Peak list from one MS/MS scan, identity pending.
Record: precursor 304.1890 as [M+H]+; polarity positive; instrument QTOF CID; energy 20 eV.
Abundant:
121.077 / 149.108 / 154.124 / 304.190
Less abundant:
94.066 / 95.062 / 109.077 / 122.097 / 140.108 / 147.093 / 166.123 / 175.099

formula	C14H21N7O
smiles	C1COC(C)CN1C1CCN(c2ccc3nnnn3n2)CC1
